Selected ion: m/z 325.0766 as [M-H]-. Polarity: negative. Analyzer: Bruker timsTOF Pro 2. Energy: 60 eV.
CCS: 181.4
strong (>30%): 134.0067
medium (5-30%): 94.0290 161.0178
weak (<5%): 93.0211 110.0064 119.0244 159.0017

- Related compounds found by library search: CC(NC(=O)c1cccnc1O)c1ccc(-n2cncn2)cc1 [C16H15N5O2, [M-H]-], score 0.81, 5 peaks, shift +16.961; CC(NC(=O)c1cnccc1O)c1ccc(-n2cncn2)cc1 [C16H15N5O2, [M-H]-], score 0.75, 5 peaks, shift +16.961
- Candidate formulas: C16H14N4O2S (+0.4 ppm), C8H18F4N4OS2 (-5.9 ppm), C9H14F3N6O2P (-9.0 ppm); 78 CHNOPSFCl formulas within 10 ppm
- Chemical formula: C16H14N4O2S
- Assign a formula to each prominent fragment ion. 161.0178 C8H5N2S-, 159.0017 C8H3N2S-, 94.0290 C5H4NO-
- Substructure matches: amide, pyridine, thiazole
- Structure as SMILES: CC(NC(=O)c1ccncc1O)c1nc(-c2cccnc2)cs1
